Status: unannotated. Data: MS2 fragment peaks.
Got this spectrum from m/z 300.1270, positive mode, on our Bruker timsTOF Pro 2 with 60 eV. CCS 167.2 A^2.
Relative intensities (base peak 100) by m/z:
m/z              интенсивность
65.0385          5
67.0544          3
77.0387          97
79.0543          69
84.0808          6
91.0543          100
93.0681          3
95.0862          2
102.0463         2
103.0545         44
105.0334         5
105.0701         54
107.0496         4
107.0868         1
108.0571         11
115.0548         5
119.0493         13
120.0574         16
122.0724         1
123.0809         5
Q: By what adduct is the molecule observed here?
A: [M+H]+
Q: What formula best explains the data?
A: C14H21NO4S
Q: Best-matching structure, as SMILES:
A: COc1cc(C)c(C)cc1S(=O)(=O)NCC1CCCO1
